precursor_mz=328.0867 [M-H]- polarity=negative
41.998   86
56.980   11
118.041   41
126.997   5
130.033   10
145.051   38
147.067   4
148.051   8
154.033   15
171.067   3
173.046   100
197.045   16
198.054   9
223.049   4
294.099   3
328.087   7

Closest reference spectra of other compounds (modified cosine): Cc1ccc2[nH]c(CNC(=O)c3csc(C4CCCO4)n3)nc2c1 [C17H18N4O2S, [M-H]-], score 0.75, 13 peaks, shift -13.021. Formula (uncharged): C15H15N5O2S. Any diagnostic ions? 41.998 = cyanate. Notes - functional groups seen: amide; pyridine; imidazole; thiazole. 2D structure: O=C(NCc1nc2ncccc2[nH]1)c1csc(C2CCCO2)n1. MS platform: Orbitrap ID-X. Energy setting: 45% (normalized).
